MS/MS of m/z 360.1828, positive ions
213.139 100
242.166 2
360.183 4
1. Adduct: [M+H]+
2. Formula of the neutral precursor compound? C21H21N5O
3. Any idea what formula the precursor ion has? C21H22N5O+
4. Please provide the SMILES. [nH]1c(C#N)ccc1C(=O)N1CC(C)(C)C1c1nccn1Cc1ccccc1
5. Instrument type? Bruker timsTOF Pro 2
6. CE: 20 eV
7. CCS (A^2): 192.6
